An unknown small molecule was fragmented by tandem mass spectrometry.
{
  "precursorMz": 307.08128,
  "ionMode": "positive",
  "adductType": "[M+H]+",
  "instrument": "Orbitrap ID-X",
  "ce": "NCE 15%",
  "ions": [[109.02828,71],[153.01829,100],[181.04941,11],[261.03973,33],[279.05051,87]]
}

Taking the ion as [M+H]+, the neutral mass is 307.08128 - 1.0073 = 306.0740 Da.
5 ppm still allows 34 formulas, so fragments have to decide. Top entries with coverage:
C15H14O7 +0.2 ppm, 100%
C13H16F2O4S +0.9 ppm, 100%
C12H15FO8 -3.6 ppm, 100%
Coverage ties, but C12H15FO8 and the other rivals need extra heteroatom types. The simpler C15H14O7 is right (+0.2 ppm; RDBE 9).
Interpreting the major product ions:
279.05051 C13H11O7+, loss of ethylene (C2H4)
261.03973 C13H9O6+, loss of ethanol (C2H6O)
181.04941 C9H9O4+, loss of C6H6O3
153.01829 C7H5O4+, loss of C8H10O3
109.02828 C6H5O2+, loss of C9H10O5
Fragment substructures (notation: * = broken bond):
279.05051 *OC(=O)c1ccc(CC(=O)c2ccc(O)c(O)c2O)o1
261.03973 *C(=O)c1ccc(CC(=O)c2ccc(O)c(O)c2O)o1
181.04941 *C(=O)Cc1ccc(C(=O)OCC)o1
153.01829 *C(=O)c1ccc(O)c(O)c1O
All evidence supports C15H14O7 with the connectivity CCOC(=O)c1ccc(CC(=O)c2ccc(O)c(O)c2O)o1.
